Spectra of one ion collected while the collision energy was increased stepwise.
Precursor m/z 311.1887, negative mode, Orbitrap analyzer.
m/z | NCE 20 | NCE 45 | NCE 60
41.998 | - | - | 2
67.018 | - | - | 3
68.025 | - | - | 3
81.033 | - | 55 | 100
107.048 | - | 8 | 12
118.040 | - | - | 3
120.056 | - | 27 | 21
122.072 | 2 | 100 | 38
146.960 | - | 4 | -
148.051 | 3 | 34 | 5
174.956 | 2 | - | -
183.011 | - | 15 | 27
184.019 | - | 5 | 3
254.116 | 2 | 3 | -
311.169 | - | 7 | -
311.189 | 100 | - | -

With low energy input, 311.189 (C18H23N4O-) is the prominent product ion; with high energy input, 81.033 (C3H3N3-) is.
1. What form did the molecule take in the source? [M-H]-
2. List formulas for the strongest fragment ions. 148.051 C7H6N3O-, 122.072 C6H8N3-, 120.056 C6H6N3-, 107.048 C5H5N3-, 81.033 C3H3N3-
3. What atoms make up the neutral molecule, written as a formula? C18H24N4O
4. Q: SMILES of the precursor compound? CC(C)CC(NC(=O)C1CCn2ncnc2C1)c1ccccc1
